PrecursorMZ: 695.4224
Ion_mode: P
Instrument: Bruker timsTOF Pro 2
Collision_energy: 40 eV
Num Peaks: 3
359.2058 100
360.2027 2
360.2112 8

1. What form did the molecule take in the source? [2M+Na]+
2. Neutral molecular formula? C17H28N4O3
3. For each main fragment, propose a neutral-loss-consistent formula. 359.2058 C17H28N4NaO3+
